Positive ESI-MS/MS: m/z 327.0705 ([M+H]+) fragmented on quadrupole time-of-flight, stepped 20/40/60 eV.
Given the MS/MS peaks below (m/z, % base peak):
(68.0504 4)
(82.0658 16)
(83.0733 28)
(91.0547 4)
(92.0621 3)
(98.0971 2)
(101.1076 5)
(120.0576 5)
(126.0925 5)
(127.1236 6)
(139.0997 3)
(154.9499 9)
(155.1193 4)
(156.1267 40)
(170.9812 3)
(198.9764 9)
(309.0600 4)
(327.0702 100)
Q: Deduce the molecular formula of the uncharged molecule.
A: C14H19BrN2O2
Q: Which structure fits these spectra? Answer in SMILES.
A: CC(Oc1ccc(Br)cc1)C(=O)N1CCC(CN)C1
